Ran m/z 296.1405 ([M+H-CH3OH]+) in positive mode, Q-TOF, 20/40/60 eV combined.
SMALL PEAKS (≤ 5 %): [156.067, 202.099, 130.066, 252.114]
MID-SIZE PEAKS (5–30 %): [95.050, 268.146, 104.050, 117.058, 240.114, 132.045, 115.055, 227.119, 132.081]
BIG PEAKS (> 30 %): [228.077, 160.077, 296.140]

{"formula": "C18H21N3O3", "smiles": "C1(=O)CCCN1c1cccc(-c2noc(C(C)(OC)C3CC3)n2)c1"}
